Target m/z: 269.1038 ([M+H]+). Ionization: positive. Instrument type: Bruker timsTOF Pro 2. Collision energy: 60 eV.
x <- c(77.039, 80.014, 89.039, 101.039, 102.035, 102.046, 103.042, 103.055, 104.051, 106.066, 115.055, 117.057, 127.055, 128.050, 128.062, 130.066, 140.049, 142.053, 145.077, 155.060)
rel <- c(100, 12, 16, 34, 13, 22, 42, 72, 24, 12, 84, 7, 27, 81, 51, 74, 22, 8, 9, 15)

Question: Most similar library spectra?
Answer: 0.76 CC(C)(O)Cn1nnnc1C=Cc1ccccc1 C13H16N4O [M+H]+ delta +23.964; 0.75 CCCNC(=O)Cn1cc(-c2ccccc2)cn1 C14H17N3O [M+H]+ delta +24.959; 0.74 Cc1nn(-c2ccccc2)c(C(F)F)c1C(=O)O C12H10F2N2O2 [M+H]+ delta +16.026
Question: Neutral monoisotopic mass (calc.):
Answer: 268.0960
Question: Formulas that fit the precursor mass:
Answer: C11H21FO2S2 (-0.7 ppm), C9H15F3N4S (-1.6 ppm), C14H12N4O2 (+1.9 ppm), C11H16ClF3N2 (+4.2 ppm), C12H17N2O3P (-4.3 ppm); 21 CHNOPSFCl formulas within 10 ppm
Question: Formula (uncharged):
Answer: C14H12N4O2
Question: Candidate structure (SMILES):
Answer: c1(C)nc(Cn2nc(-c3ccccc3)ccc2=O)no1
